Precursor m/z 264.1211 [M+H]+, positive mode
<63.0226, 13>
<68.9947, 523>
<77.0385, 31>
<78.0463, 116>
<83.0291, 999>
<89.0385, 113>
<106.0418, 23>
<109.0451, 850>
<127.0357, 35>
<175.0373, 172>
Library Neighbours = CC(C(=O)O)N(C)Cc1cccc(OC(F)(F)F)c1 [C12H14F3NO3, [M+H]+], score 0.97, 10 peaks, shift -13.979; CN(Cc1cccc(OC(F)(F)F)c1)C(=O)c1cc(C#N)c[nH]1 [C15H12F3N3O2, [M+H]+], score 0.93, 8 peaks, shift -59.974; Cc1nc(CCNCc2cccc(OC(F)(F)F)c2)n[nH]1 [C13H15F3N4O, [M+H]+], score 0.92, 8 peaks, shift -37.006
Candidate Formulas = C12H16F3NO2 (+1.9 ppm), C10H21N3OS2 (+4.6 ppm), C7H17ClF3N5 (+5.2 ppm), C14H17NO4 (-7.4 ppm); 16 CHNOPSFCl formulas within 10 ppm
Formula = C12H16F3NO2
Diagnostic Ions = 77.0385 = phenyl
Smiles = FC(F)(F)Oc1cccc(CNC(CC)CO)c1
Instrument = Bruker timsTOF Pro 2
Collision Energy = 60 eV
Ccs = 157.6
